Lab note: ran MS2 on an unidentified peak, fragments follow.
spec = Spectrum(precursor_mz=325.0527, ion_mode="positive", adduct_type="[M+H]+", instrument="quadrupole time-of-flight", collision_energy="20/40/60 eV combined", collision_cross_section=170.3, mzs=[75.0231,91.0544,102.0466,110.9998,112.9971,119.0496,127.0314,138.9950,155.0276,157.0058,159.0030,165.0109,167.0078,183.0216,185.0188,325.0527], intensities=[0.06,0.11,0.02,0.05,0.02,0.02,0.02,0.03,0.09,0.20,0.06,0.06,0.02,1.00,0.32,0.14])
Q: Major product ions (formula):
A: 165.0109 C9H6ClO+; 157.0058 C7H6ClO2+; 138.9950 C7H4ClO+; 110.9998 C6H4Cl+; 91.0544 C7H7+; 75.0231 C6H3+
Q: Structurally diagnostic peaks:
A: 91.0544 = benzyl/tropylium
Q: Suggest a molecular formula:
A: C13H13ClN4O2S
Q: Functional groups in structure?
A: aniline nitrogen; thioether; benzene ring; pyrimidine; aryl chloride
Q: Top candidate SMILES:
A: Nc1cc(N)nc(SCc2cc(Cl)c3c(c2)OCCO3)n1
